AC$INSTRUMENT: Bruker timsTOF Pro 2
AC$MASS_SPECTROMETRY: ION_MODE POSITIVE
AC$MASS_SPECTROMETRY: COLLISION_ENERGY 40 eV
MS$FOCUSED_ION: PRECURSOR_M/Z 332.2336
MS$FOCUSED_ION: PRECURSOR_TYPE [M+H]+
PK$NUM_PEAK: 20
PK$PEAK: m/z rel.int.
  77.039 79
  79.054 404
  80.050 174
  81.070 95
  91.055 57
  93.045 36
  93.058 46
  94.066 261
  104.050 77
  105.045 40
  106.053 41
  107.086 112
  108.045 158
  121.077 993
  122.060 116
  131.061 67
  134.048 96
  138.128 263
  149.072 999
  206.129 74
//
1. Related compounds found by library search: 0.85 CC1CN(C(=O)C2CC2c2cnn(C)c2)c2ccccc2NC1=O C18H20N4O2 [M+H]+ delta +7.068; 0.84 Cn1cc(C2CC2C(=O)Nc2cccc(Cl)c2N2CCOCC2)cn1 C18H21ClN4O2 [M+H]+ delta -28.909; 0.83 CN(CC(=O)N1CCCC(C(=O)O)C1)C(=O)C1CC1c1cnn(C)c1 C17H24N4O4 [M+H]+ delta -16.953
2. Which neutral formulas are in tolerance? C12H29N9S (-1.0 ppm), C19H29N3O2 (+1.0 ppm), C14H30ClN7 (+3.6 ppm), C18H34ClNO2 (-4.5 ppm), C12H26FN9O (+5.7 ppm); 13 CHNOPSFCl formulas within 10 ppm
3. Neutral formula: C19H29N3O2
4. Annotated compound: N-{3-ethoxyspiro[3.4]octan-1-yl}-N-methyl-2-(1-methyl-1H-pyrazol-4-yl)cyclopropane-1-carboxamide
5. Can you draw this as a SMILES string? CCOC1CC(N(C)C(=O)C2CC2c2cnn(C)c2)C12CCCC2
